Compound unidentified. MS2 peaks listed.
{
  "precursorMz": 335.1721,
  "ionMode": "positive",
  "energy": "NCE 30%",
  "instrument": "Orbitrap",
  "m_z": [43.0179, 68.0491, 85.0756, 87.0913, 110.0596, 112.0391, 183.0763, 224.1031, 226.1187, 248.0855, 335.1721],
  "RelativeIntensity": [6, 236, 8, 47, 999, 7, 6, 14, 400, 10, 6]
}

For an [M+H]+ ion, the uncharged species has mass 335.1721 - 1.0073 = 334.1648 Da.
Entry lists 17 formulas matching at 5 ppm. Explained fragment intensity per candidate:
C13H23FN4O5 -1.3 ppm, 99%
C16H22N4O4 +2.1 ppm, 99%
C14H24F2N4OS +2.8 ppm, 99%
C11H23ClN8O2 +4.7 ppm, 99%
Fragment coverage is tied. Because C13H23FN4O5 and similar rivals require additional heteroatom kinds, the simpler C16H22N4O4 is chosen (+2.1 ppm; RDBE 8).
With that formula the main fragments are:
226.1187 C10H16N3O3+, loss of C6H7NO
110.0596 C6H8NO+, loss of C10H15N3O3
87.0913 C4H11N2+, loss of C12H12N2O4
68.0491 C4H6N+, loss of C12H17N3O4
Possible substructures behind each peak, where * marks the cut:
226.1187 *N1CCN(C(=O)CN2C(=O)CCC2=O)CC1
110.0596 *Cc1c(C)noc1C
87.0913 *N1CCN(*)CC1
Result: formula C16H22N4O4, SMILES Cc1noc(C)c1CN1CCN(C(=O)CN2C(=O)CCC2=O)CC1
